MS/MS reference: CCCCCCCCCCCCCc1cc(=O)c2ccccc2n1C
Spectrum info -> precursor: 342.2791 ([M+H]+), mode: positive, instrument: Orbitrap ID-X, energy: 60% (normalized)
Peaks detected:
> 132.057		64
> 158.060		52 [C10H8NO+]
> 159.068		41 [C10H9NO+]
> 173.084		999 [C11H11NO+]
> 186.092		333 [C12H12NO+]
> 187.099		42 [C12H13NO+]
> 200.107		40 [C13H14NO+]
> 342.279		435 [C23H36NO+]
